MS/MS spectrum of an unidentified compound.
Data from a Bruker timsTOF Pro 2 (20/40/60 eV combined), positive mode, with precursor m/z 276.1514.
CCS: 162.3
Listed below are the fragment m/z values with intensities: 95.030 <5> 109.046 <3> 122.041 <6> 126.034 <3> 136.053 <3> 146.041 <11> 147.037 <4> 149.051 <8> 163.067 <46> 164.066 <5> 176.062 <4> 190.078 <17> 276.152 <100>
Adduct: [M+H]+
Formula: C15H18FN3O
Groups: aniline nitrogen; benzene ring; morpholine; pyrimidine; aryl fluoride
Smiles: c1cc2ncnc(N3CCOC(C)(CC)C3)c2cc1F
Name: 4-(2-ethyl-2-methylmorpholin-4-yl)-6-fluoroquinazoline
